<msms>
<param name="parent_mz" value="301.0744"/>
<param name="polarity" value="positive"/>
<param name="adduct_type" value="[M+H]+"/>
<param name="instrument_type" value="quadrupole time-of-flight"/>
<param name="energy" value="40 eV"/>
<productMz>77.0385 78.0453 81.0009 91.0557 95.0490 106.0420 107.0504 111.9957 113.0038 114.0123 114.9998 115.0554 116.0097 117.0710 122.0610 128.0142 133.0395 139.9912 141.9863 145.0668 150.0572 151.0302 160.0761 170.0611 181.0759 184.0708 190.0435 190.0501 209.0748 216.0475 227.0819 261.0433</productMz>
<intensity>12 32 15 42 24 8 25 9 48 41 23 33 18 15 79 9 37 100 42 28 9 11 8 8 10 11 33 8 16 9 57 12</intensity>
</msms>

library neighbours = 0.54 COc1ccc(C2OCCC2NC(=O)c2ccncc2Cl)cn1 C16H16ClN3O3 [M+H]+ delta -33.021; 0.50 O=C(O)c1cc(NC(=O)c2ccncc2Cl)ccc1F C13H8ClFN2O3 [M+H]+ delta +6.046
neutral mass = 300.0666
candidate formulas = C16H13ClN2O2 (+1.9 ppm), C14H12N4O2S (-3.2 ppm), C10H15ClF2N2O4 (-5.7 ppm), C9H7F3N8O (-7.9 ppm), C12H17N2O3PS (-8.8 ppm); 54 CHNOPSFCl formulas within 10 ppm
formula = C16H13ClN2O2
fragments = 227.0819 C13H11N2O2+, 139.9912 C6H3ClNO+, 122.0610 C7H8NO+, 113.0038 C8HO+, 91.0557 C7H7+
diagnostic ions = 91.0557 = benzyl/tropylium
smiles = C#CCOc1cccc(CNC(=O)c2ccncc2Cl)c1
